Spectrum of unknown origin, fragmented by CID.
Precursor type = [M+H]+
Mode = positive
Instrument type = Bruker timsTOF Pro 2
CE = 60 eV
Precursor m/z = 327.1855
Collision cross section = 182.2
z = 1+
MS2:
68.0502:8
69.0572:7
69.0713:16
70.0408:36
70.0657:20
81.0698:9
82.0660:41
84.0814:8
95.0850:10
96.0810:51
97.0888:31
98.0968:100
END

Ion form [M+H]+; neutral M computed as 327.1855 - 1.0073 = 326.1782.
29 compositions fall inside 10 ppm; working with C15H26N4O2S (+1.8 ppm; RDBE 5).
Observed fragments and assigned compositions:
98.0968 C6H12N+, loss of C9H15N3O2S
97.0888 C6H11N+, loss of C9H16N3O2S
96.0810 C6H10N+, loss of C9H17N3O2S
95.0850 C7H11+, loss of C8H16N4O2S
82.0660 C5H8N+, loss of C10H19N3O2S
81.0698 C6H9+, loss of C9H18N4O2S
70.0657 C4H8N+, loss of C11H19N3O2S
70.0408 C2H4N3+, loss of C13H23NO2S
69.0713 C5H9+, loss of C10H18N4O2S
Conclusion: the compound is O=S(=O)(CCC1CCCC1)N1CCCC(Cn2cncn2)C1, formula C15H26N4O2S.
